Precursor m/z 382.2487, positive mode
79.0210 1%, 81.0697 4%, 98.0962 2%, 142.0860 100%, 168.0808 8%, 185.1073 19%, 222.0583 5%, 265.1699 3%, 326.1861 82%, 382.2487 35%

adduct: [M+H]+
neutral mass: 381.2416
formula: C23H31N3O2
precursor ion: C23H32N3O2+
fragments: 326.1861 C19H24N3O2+; 185.1073 C12H13N2+; 168.0808 C12H10N+; 142.0860 C7H12NO2+; 81.0697 C6H9+
smiles: CC(C)(C)OC(=O)NC1CCC(NCc2cccc(-c3ccncc3)c2)CC1
instrument: Orbitrap ID-X
collision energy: 20% (normalized)
